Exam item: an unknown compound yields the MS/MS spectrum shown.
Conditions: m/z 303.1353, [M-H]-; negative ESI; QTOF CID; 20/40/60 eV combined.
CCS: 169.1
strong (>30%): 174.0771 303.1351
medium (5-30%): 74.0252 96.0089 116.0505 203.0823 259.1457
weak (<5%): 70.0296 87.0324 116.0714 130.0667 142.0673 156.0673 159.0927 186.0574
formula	C16H20N2O4
smiles	CC(C)OCC(=O)NC(Cc1c[nH]c2ccccc12)C(=O)O
